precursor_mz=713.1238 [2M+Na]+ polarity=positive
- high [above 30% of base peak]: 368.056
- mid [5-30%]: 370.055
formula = C17H15NO5S
instrument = Bruker timsTOF Pro 2
collision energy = 20 eV
ccs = 256.8
